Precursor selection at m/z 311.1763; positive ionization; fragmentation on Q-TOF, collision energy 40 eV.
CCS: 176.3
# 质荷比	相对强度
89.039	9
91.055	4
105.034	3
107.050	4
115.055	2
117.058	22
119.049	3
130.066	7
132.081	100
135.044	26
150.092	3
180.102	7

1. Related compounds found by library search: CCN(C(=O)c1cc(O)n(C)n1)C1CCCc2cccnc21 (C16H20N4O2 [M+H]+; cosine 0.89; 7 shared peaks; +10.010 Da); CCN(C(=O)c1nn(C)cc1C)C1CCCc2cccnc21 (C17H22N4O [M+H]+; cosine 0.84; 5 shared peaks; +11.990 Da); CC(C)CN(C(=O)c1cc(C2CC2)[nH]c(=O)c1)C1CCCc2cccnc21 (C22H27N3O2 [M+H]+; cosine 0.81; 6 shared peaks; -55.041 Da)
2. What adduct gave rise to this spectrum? [M+H]+
3. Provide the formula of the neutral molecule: C19H22N2O2
4. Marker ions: 105.034 = benzoyl, 91.055 = benzyl/tropylium
5. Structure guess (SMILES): CCN(C(=O)c1cccc(CO)c1)C1CCCc2cccnc21
6. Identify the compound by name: N-ethyl-3-(hydroxymethyl)-N-(5,6,7,8-tetrahydroquinolin-8-yl)benzamide
